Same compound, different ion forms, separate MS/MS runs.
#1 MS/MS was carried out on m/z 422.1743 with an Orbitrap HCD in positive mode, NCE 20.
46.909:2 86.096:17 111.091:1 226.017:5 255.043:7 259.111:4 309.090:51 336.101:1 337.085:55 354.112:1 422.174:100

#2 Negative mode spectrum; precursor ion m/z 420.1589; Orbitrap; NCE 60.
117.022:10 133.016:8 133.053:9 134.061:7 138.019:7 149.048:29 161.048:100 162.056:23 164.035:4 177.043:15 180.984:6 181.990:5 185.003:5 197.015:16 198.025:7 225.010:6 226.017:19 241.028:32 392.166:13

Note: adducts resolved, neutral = 421.1670 from 422.1743 as [M+H]+; 421.1662 from 420.1589 as [M-H]-.
Formula:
C20H27N3O5S
Major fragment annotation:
from the [M+H]+ precursor, 337.085 C15H17N2O5S+; 309.090 C14H17N2O4S+; 255.043 C10H11N2O4S+; 226.017 C9H8NO4S+; 86.096 C5H12N+
Name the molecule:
N-cyclopentyl-1-[(2-methyl-3-oxo-3,4-dihydro-2H-1,4-benzoxazin-6-yl)sulfonyl]piperidine-4-carboxamide
Canonical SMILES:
CC1Oc2ccc(S(=O)(=O)N3CCC(C(=O)NC4CCCC4)CC3)cc2NC1=O
